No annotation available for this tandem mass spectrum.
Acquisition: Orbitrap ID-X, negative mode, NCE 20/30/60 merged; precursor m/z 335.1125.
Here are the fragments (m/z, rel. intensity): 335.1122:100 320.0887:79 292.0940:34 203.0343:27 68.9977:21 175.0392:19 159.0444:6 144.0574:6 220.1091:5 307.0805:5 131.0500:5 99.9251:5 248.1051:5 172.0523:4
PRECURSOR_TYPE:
[M-H]-
Deduce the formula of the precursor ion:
C17H19O7-
Annotate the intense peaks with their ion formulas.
320.0887 C16H16O7-; 292.0940 C15H16O6-; 203.0343 C11H7O4-; 175.0392 C10H7O3-; 159.0444 C10H7O2-
Based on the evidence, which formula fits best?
C17H20O7
What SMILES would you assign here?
COCCOCCc1c(C)c2cc(OC)c(O)c(C=O)c2oc1=O
